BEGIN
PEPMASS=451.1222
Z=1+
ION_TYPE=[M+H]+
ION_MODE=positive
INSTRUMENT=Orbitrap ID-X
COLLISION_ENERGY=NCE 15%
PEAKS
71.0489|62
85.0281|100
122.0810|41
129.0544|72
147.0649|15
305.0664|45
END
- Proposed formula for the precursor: C21H23O11+
- MS2 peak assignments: 305.0664 C15H13O7+, 147.0649 C6H11O4+, 129.0544 C6H9O3+, 85.0281 C4H5O2+, 71.0489 C4H7O+
- Any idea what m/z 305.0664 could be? C15H13O7+
- From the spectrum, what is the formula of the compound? C21H22O11
- What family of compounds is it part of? Flavonoids / Flavonoid glycosides
- Moieties: ketone; phenol; alcohol; glycoside; benzene ring
- Title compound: Astilbin
- Suggested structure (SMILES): CC1OC(OC2C(=O)c3c(O)cc(O)cc3OC2c2ccc(O)c(O)c2)C(O)C(O)C1O
- Taxonomic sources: Smilax glabra, Vitis vinifera, Hypericum perforatum and others
